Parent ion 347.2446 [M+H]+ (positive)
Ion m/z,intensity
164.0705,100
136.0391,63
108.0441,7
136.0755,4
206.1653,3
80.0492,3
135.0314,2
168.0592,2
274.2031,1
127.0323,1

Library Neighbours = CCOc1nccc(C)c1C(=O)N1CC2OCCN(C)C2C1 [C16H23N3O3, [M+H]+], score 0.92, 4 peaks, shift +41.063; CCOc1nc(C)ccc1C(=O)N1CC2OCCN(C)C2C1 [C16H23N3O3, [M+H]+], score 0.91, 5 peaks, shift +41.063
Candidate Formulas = C19H30N4O2 (+1.3 ppm), C14H31ClN8 (+3.8 ppm), C18H35ClN2O2 (-4.0 ppm); 8 CHNOPSFCl formulas within 5 ppm
Formula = C19H30N4O2
Fragments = 164.0705 C9H10NO2+, 136.0391 C7H6NO2+, 108.0441 C6H6NO+
Smiles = CCOc1cc(C(=O)N2CCC(N3CCN(C)CC3)CC2)ccc1N
Name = (4-amino-3-ethoxyphenyl)(4-(4-methylpiperazin-1-yl)piperidin-1-yl)methanone
Instrument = Orbitrap ID-X
Collision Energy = NCE 60
